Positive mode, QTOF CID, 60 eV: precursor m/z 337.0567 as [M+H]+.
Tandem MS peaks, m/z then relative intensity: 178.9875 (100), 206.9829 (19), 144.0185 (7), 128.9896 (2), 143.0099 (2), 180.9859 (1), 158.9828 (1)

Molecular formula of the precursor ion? C13H13ClF3N2O3+. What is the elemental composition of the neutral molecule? C13H12ClF3N2O3. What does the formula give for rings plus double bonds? 7. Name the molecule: 1-[4-chloro-3-(trifluoromethyl)benzoyl]-3-hydroxypyrrolidine-3-carboxamide. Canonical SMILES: C1CN(C(=O)c2ccc(Cl)c(C(F)(F)F)c2)CC1(O)C(N)=O.
